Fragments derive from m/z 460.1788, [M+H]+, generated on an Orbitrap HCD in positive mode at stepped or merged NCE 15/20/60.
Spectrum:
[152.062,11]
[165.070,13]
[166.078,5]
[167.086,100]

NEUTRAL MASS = 459.1714
PRECURSOR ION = C27H27ClN3O2+
FRAGMENTS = 167.086 C13H11+, 166.078 C13H10+, 165.070 C13H9+
FORMULA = C27H26ClN3O2
RDBE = 16
GROUPS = imide; tertiary amine; benzene ring; piperazine; aryl chloride
SMILES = N1(C(c2ccccc2)c2ccccc2)CCN(C2CC(=O)N(c3ccccc3Cl)C2=O)CC1
NAME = 1-(2-chlorophenyl)-3-[4-(diphenylmethyl)piperazin-1-yl]pyrrolidine-2,5-dione
